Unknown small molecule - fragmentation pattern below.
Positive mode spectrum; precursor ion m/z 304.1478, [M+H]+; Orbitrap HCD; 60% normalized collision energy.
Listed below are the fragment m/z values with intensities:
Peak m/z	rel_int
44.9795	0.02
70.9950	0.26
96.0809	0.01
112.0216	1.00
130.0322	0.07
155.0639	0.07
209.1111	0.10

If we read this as [M+H]+, the neutral should be 304.1478 - 1.0073 = 303.1405 Da.
Got 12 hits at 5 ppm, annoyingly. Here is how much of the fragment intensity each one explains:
C16H21N3OS 0.0 ppm, 100%
C15H23ClFNO2 +1.3 ppm, 12%
C13H22FN3O2S -3.8 ppm, 100%
C11H21F4N3S +4.3 ppm, 19%
Equal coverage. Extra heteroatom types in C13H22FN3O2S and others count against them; C16H21N3OS stands (0.0 ppm, RDBE 8).
Fragments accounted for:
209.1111 C11H17N2S+, loss of C5H5NO
155.0639 C7H11N2S+, loss of C9H11NO
112.0216 C5H6NS+, loss of C11H16N2O
So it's Cc1nc(CN2CCCC(COc3ccncc3)C2)cs1, which fits C16H21N3OS.
